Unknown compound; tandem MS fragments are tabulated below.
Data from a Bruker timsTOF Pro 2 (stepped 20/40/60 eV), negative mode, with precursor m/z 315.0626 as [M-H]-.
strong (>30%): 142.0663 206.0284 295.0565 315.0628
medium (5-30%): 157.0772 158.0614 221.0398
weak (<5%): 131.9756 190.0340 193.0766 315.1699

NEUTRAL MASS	316.0693
PRECURSOR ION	C13H13F2N2O3S-
FRAGMENTS	295.0565 C13H12FN2O3S-, 206.0284 C10H8NO2S-, 142.0663 C10H8N-
NEUTRAL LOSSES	FH (hydrogen fluoride) to 295.0565
FORMULA	C13H14F2N2O3S
RDBE	7
GROUPS	alcohol; sulfonamide; benzene ring; pyridine
SMILES	O=S(=O)(NCC(F)(F)CO)c1ccc(C)c2ncccc12
